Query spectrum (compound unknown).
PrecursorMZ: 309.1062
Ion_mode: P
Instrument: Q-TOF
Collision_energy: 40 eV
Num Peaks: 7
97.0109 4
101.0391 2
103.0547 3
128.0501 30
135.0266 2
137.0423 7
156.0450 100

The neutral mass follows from [M+H]+ as 309.1062 - 1.0073 = 308.0989 Da.
Candidate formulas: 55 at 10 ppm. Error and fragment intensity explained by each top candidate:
C18H16N2OS +1.9 ppm, 100%
C15H14F2N2O3 +5.4 ppm, 100%
C11H13FN8S +6.9 ppm, 100%
Both C18H16N2OS and C15H14F2N2O3 annotate the same product ions, yet the formula is C18H16N2OS (+1.9 ppm, RDBE 12).
Major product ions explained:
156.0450 C10H6NO+, loss of C8H11NS
137.0423 C8H9S+, loss of C10H8N2O
128.0501 C9H6N+, loss of C9H11NOS
97.0109 C5H5S+, loss of C13H12N2O
Interpreted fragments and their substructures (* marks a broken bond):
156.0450 *C(=O)c1cccc2cccnc12
137.0423 *CCCC(*)c1cccs1
128.0501 *c1cccc2cccnc12
97.0109 *C(*)c1cccs1
The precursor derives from 8-[2-(thiophen-2-yl)pyrrolidine-1-carbonyl]quinoline (C18H16N2OS), SMILES O=C(c1cccc2cccnc12)N1CCCC1c1cccs1.
Record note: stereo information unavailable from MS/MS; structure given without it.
